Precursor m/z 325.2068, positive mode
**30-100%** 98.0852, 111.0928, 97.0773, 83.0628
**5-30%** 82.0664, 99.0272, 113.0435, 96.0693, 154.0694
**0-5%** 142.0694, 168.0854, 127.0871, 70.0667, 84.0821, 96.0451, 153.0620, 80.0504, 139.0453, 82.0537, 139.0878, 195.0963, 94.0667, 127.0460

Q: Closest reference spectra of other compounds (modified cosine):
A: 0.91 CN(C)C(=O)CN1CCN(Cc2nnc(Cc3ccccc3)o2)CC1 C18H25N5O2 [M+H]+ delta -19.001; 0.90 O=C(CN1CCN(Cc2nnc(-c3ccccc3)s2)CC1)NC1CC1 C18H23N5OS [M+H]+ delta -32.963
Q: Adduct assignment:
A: [M+H]+
Q: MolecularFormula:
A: C16H28N4OS
Q: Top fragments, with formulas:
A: 111.0928 C6H11N2+, 98.0852 C5H10N2+, 97.0773 C5H9N2+, 83.0628 C4H7N2+, 82.0664 C5H8N+
Q: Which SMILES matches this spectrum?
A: CN(C)C(=O)CN1CCN(Cc2nc(C(C)(C)C)cs2)CC1
Q: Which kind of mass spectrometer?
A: Bruker timsTOF Pro 2
Q: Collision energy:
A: 60 eV
Q: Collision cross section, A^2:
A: 182.1
